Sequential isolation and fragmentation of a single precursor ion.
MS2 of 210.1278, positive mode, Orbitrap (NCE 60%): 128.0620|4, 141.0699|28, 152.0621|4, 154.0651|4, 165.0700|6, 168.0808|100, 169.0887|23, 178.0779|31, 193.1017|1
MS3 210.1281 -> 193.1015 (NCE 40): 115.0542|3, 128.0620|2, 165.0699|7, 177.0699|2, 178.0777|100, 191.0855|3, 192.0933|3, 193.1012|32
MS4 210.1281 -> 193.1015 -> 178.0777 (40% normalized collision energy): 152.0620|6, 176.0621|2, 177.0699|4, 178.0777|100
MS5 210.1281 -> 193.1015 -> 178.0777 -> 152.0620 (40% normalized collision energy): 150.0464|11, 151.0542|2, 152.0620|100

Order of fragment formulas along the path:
C15H16N+ -(H3N)-> C15H13+ -(CH3)-> C14H10+ -(C2H2)-> C12H8+
1. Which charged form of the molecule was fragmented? [M+H]+
2. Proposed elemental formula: C15H15N
3. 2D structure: c1ccc2cc(C34CNCC3C4)ccc2c1
4. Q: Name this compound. Centanafadine
